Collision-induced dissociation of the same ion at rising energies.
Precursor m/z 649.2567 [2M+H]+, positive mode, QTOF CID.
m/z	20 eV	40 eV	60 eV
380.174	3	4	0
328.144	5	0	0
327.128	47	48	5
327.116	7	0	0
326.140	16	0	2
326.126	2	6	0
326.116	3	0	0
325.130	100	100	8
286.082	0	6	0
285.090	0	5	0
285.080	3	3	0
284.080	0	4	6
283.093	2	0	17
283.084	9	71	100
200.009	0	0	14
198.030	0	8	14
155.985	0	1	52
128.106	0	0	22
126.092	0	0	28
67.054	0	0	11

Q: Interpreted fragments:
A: 283.084 C13H16ClN2O3+; 155.985 C6H3ClNO2+; 128.106 C7H14NO+; 126.092 C7H12NO+; 67.054 C5H7+
Q: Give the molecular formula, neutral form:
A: C16H21ClN2O3
Q: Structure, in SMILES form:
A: CC(C)Oc1ncc(C(=O)N2CCOC3CCCC32)cc1Cl
